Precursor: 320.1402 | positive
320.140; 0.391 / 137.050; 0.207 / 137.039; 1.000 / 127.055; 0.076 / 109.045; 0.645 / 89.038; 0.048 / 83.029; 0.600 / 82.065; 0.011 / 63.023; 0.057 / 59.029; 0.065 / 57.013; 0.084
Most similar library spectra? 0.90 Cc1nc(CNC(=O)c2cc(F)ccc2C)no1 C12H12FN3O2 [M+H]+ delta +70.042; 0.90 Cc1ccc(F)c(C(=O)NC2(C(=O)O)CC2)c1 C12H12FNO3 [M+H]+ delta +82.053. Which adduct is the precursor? [M+H]+. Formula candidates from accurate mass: C16H18FN3O3 (-0.9 ppm), C12H22F4NO2P (+1.6 ppm), C19H17N3O2 (+2.7 ppm); 22 CHNOPSFCl formulas within 5 ppm. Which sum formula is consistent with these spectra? C16H18FN3O3. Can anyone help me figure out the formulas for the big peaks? 137.039 C8H6FO+; 109.045 C7H6F+; 89.038 C7H5+; 63.023 C5H3+. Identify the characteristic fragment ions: 109.045 = fluorobenzyl. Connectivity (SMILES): N1(C(=O)c2ccc(C)c(F)c2)CCC(N2C(=O)CNC2=O)CC1. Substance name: 3-[1-(3-fluoro-4-methylbenzoyl)piperidin-4-yl]imidazolidine-2,4-dione. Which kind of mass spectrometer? Orbitrap ID-X, MSn scans merged into one pseudo-MS2. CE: NCE 20/30/40/60 merged.
